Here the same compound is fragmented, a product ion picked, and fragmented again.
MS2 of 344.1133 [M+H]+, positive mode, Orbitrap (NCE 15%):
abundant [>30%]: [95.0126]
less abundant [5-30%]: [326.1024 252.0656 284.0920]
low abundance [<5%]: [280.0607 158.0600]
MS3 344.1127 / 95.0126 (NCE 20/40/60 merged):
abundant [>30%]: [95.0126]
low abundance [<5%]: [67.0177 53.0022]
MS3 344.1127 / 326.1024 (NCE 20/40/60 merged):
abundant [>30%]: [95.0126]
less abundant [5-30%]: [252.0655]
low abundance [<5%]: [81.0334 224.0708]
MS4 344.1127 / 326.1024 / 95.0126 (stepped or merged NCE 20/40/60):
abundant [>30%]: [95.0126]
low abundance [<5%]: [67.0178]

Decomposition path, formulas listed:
C18H18NO6+, minus C13H15NO4 gives C5H3O2+
C18H18NO6+, minus H2O gives C18H16NO5+, minus C13H13NO3 gives C5H3O2+
1. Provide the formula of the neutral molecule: C18H17NO6
2. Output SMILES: CCOC(=O)CN1C(=O)C(O)(CC(=O)c2ccco2)c2ccccc21
3. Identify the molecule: ethyl {3-[2-(furan-2-yl)-2-oxoethyl]-3-hydroxy-2-oxo-2,3-dihydro-1H-indol-1-yl}acetate
